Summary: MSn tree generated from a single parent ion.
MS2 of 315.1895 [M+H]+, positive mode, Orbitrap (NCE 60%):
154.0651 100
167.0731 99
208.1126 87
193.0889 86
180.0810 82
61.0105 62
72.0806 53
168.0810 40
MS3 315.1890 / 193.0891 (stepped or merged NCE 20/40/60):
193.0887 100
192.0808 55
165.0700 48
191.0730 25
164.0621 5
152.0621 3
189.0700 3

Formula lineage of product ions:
C19H27N2S+, minus C5H16NS gives C14H11N+
- Which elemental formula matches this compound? C19H26N2S
- So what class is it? Quinolines and derivatives / Indoloquinolines
- What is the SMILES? CCCN1CC(CSC)CC2c3cccc4[nH]cc(c34)CC21
- What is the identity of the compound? pergolide
